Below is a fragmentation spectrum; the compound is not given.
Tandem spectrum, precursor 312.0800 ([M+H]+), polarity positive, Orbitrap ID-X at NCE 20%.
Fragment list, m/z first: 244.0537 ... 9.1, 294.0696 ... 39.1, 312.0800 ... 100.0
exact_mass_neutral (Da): 311.0728. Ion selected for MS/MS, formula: C16H14N3O2S+. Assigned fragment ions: 294.0696 C16H12N3OS+, 244.0537 C12H10N3OS+. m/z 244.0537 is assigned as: C12H10N3OS+. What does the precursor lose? H2O (water) to 294.0696. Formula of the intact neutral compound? C16H13N3O2S. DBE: 12. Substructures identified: amide; thioether; benzene ring; furan; imidazole. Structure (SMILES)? O=C(Nc1ccccc1-c1cn2c(n1)SCC2)c1ccco1.
